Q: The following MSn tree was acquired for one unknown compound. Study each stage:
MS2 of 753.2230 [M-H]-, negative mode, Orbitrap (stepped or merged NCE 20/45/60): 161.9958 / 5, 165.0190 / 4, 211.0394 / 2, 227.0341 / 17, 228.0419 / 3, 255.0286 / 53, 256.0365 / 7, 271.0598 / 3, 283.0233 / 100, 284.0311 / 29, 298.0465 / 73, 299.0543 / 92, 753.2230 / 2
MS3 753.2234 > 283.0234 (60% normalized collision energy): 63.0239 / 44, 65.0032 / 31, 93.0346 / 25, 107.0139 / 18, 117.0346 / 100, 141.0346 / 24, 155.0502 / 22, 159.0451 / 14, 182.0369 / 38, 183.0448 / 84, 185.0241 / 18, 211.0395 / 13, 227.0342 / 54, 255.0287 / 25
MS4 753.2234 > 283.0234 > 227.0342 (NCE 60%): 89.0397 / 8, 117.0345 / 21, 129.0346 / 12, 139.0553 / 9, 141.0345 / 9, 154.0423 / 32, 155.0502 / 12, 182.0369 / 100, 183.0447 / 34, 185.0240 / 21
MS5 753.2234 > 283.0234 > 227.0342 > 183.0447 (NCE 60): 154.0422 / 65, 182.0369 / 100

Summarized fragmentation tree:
C34H41O19- -(C19H34O13)-> C15H7O6- -(C2O2)-> C13H7O4- -(CO2)-> C12H7O2-
Candidate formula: C34H42O19. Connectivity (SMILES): COc1cc(O)c2c(=O)c(OC3OC(COC4OC(C)C(O)C(OC5OC(C)C(O)C(O)C5O)C4O)C(O)C(O)C3O)c(-c3ccc(O)cc3)oc2c1. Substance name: Catharticin.
